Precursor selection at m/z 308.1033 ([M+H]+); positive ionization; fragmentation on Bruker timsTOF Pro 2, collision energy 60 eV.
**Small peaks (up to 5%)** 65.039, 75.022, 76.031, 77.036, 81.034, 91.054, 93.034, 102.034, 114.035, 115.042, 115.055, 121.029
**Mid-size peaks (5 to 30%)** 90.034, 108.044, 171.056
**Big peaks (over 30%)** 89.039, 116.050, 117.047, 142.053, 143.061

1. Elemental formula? C17H13N3O3
2. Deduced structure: O=C(O)c1ccc(NC(=O)c2cccc(-n3cccn3)c2)cc1
